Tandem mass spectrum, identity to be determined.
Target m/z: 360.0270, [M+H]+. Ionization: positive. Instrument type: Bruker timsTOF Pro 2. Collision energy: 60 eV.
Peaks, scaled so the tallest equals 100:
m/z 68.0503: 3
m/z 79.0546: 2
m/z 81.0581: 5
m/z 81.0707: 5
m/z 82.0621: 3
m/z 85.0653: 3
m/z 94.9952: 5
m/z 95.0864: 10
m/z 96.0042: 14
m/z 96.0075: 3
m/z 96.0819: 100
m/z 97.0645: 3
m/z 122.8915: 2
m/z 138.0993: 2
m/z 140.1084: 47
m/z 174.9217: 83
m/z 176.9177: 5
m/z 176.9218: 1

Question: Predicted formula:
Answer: C14H18BrNO3S
Question: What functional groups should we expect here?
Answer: carboxylic acid, amide, piperidine, thiophene, aryl bromide
Question: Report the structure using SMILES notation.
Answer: O=C(O)CCC1CCCN(C(=O)Cc2ccc(Br)s2)C1
Question: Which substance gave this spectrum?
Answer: 3-{1-[2-(5-bromothiophen-2-yl)acetyl]piperidin-3-yl}propanoic acid
